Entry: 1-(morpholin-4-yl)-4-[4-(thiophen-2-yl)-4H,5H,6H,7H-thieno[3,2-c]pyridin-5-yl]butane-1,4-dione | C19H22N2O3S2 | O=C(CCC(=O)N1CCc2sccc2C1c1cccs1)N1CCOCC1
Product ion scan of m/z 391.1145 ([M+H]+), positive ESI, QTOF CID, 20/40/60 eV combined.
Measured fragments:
97.0107 7 C5H5S+
114.0551 7 C5H8NO2+
121.0111 9 C7H5S+
138.0379 2 C7H8NS+
142.0867 16 C7H12NO2+
147.0269 2
170.0818 100 C8H12NO3+
171.0269 52
173.0310 6
189.9907 5 C10H6S2+
205.0147 32 C11H9S2+
207.0116 4
220.0432 3 C11H10NO2S+
304.0464 47 C15H14NO2S2+
306.0432 5
391.1150 3 C19H23N2O3S2+
CCS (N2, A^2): 194.0
